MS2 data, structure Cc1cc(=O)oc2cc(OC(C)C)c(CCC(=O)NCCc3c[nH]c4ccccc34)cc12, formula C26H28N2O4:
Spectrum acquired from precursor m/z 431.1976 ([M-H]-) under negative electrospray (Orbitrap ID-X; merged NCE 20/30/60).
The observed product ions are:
"Product m/z","Abund"
"228.0648","999"
"201.0541","704"
"229.0487","436"
"389.1481","429"
"431.1950","363"
"200.0701","79"
"188.0463","70"
"226.0492","62"
